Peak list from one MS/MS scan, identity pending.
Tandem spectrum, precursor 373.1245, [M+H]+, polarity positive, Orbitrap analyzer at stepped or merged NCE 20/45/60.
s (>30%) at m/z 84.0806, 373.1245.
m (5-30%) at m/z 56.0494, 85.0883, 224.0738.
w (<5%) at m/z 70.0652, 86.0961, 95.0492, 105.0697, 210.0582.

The [M+H]+ assignment implies a neutral mass of 373.1245 - 1.0073 = 372.1172 Da.
Of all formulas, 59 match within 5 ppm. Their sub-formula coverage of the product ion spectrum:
C17H17FN6OS +1.0 ppm, 100%
C16H24N2O4S2 -1.4 ppm, 100%
C14H18F2N6O2S -2.1 ppm, 100%
Parsimony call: C16H24N2O4S2 (-1.4 ppm, RDBE 6) beats C17H17FN6OS, which covers the fragments equally but needs more heteroatom kinds.
Subformula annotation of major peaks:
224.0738 C11H14NO2S+, loss of C5H11NO2S
85.0883 C5H11N+, loss of C11H14NO4S2
84.0806 C5H10N+, loss of C11H15NO4S2; tetrahydropyridinium (piperidine type)
70.0652 C4H8N+, loss of C12H17NO4S2
56.0494 C3H6N+, loss of C13H19NO4S2
Structure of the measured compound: 1-{[3-(1-piperidinylsulfonyl)phenyl]sulfonyl}piperidine, C16H24N2O4S2, O=S(=O)(c1cccc(S(=O)(=O)N2CCCCC2)c1)N1CCCCC1.
